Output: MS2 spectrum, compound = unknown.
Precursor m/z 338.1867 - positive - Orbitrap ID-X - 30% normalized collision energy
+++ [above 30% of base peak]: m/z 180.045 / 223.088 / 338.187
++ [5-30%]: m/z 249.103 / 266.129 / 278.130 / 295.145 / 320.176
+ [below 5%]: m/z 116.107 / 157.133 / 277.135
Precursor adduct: [M+H]+. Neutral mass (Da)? 337.1802. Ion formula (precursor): C17H25FN3O3+. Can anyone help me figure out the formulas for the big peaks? 266.129 C13H17FN3O2+, 223.088 C11H12FN2O2+, 180.045 C9H7FNO2+. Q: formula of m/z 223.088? C11H12FN2O2+. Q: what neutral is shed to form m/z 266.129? C4H8O. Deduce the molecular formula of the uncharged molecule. C17H24FN3O3. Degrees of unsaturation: 7. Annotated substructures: amide, alcohol, tertiary amine, benzene ring, piperazine, aryl fluoride. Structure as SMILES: CCC(CO)N1CCN(C(=O)c2cc(NC(C)=O)ccc2F)CC1.
